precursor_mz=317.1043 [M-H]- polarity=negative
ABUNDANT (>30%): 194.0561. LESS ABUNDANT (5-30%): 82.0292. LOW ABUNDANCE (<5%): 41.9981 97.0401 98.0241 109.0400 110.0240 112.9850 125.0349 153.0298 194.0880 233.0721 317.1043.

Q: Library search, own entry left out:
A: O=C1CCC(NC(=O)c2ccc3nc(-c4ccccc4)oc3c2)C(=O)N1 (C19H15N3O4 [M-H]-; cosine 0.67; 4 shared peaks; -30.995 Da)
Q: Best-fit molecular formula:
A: C15H15FN4O3
Q: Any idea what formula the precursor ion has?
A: C15H14FN4O3-
Q: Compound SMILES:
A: c1(F)ccc(N2CC(C(=O)NCc3nc(C)no3)CC2=O)cc1
Q: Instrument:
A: Orbitrap ID-X
Q: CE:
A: NCE 20%
